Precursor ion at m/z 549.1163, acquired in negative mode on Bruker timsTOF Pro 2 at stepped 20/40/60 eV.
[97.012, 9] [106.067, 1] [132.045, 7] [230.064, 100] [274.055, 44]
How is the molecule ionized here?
[2M-H]-
Neutral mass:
275.0616
MolecularFormula:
C14H13NO3S
Label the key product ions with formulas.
274.055 C14H12NO3S-, 230.064 C13H12NOS-, 132.045 C8H6NO-, 97.012 C5H5S-
Double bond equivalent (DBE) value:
9
Structure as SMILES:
Cc1ccc(C(=O)Nc2cccc(CC(=O)O)c2)s1
